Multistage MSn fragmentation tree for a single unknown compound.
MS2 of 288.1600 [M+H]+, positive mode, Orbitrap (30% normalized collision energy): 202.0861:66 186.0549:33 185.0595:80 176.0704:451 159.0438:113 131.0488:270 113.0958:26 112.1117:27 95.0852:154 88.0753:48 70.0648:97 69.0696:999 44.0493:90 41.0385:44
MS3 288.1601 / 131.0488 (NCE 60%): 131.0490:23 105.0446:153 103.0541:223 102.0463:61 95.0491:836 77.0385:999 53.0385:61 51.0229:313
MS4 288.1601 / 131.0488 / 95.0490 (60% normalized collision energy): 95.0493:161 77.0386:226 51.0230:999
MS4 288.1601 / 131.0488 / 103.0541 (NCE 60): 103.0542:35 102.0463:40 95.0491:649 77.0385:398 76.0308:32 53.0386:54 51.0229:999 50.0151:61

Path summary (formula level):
C17H22NO3+, minus C8H15NO2 gives C9H7O+, minus C3 gives C6H7O+
C17H22NO3+, minus C8H15NO2 gives C9H7O+, minus CO gives C8H7+
FORMULA: C17H21NO3
SMILES: CC1CC(NC(=O)Cc2coc3ccccc23)CC(C)O1
